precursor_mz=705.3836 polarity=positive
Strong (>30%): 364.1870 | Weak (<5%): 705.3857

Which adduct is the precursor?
[2M+Na]+
Neutral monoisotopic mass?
341.1964
Which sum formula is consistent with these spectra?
C17H23N7O
Instrument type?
Bruker timsTOF Pro 2
Energy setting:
20/40/60 eV combined
CCS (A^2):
281.8
